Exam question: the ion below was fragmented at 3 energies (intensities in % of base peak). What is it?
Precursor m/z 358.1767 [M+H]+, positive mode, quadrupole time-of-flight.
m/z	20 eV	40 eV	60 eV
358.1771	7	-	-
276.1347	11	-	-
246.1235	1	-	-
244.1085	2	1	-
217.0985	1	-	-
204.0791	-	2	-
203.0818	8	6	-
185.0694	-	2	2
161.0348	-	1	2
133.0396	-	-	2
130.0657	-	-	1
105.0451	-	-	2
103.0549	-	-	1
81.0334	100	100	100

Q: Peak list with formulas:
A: 276.1347 C14H18N3O3+, 81.0334 C5H5O+
Q: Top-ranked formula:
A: C19H23N3O4
Q: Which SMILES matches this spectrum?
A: CCCc1noc2nc(C)cc(C(=O)N(CCOC)Cc3ccco3)c12
Q: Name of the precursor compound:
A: N-[(furan-2-yl)methyl]-N-(2-methoxyethyl)-6-methyl-3-propyl-[1,2]oxazolo[5,4-b]pyridine-4-carboxamide
